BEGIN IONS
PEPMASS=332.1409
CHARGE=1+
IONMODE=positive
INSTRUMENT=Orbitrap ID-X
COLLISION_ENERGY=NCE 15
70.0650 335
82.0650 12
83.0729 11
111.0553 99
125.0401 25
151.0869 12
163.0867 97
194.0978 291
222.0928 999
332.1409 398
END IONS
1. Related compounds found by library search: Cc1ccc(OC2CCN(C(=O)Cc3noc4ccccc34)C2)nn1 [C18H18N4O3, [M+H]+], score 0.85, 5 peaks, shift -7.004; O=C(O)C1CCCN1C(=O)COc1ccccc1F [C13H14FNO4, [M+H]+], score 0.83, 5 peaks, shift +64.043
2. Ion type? [M+H]+
3. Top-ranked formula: C17H18FN3O3
4. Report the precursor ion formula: C17H19FN3O3+
5. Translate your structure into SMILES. C1(Oc2ccc(C)nn2)CCN(C(=O)COc2ccccc2F)C1
